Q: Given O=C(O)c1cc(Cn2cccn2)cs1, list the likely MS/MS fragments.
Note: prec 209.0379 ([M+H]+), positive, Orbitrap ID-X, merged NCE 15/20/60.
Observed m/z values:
Weak, 0-5%: 94.995 [C5H3S+], 68.979
Medium, 5-30%: 97.011 [C5H5S+], 53.039, 209.038 [C9H9N2O2S+], 44.979, 122.990 [C6H3OS+]
Strong, 30-100%: 141.000 [C6H5O2S+]
